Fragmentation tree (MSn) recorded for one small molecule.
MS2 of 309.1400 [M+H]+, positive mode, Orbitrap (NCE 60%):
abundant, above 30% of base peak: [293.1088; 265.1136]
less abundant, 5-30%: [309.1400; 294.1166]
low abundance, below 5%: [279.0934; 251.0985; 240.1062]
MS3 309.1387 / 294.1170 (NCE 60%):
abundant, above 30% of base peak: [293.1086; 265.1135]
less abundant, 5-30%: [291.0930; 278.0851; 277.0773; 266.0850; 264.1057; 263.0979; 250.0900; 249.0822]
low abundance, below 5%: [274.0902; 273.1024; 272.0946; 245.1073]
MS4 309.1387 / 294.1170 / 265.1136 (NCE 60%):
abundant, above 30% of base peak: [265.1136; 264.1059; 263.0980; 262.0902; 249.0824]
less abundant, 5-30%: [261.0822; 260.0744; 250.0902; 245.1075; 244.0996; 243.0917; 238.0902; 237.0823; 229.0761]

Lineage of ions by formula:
C19H18FN2O+, minus CH3 gives C18H15FN2O+, minus CHO gives C17H14FN2+
Composition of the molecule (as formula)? C19H17FN2O. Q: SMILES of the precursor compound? COc1cccc(N2CCc3c(C)nc4c(F)cccc4c32)c1.
